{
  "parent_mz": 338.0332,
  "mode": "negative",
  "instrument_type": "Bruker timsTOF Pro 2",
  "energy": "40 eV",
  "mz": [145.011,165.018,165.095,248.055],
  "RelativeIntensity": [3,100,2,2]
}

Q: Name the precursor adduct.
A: [M-H]-
Q: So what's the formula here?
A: C15H14FNO3S2
Q: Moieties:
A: carboxylic acid; amide; thioether; benzene ring; thiophene; aryl fluoride
Q: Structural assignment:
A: Cc1c(C(=O)NC2(C(=O)O)CCSC2)sc2cccc(F)c12
